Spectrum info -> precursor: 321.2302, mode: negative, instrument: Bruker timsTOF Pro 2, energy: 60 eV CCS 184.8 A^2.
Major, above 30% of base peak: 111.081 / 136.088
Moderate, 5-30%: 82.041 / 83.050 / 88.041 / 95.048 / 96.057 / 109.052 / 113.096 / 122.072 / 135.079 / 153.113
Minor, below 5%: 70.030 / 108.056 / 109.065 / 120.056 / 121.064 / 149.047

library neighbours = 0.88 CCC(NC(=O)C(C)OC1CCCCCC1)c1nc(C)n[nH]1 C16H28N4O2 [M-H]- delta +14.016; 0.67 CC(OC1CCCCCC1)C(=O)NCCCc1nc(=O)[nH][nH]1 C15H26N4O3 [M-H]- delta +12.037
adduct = [M-H]-
candidate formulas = C17H30N4O2 (+1.9 ppm), C15H35N2O3P (-3.3 ppm), C10H27FN10O (+6.6 ppm); 11 CHNOPSFCl formulas within 10 ppm
formula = C17H30N4O2
precursor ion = C17H29N4O2-
fragments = 136.088 C7H10N3-; 111.081 C7H11O-; 88.041 C3H6NO2-
groups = amide
smiles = Cc1nnc(C(NC(=O)C(C)OC2CCCCCC2)C(C)C)[nH]1
name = 2-(cycloheptyloxy)-N-[2-methyl-1-(5-methyl-4H-1,2,4-triazol-3-yl)propyl]propanamide
